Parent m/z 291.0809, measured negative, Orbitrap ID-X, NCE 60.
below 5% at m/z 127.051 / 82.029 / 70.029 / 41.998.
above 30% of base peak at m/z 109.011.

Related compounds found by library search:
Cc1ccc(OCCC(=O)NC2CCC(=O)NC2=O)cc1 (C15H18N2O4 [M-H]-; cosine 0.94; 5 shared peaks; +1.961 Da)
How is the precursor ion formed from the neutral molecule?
[M-H]-
Possible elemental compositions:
C14H16N2O3S (0.0 ppm), C10H20F3O2PS (+2.8 ppm), C14H14ClFN4 (-3.2 ppm), C8H19Cl2FN4O2 (+4.3 ppm), C9H16F4N2O2S (+4.5 ppm); 25 CHNOPSFCl formulas within 5 ppm
Identify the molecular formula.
C14H16N2O3S
SMILES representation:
O=C1CCC(NC(=O)CCSc2ccccc2)C(=O)N1
